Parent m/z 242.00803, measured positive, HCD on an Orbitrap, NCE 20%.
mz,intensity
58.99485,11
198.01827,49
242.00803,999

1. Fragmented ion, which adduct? [M+H]+
2. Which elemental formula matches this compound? C10H5F2NO2S
3. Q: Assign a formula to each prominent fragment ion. 198.01827 C9H6F2NS+
4. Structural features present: carboxylic acid; benzene ring; thiazole; aryl fluoride
5. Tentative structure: O=C(O)c1cnc(-c2ccc(F)c(F)c2)s1
6. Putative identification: 2-(3,4-difluorophenyl)-1,3-thiazole-5-carboxylic acid
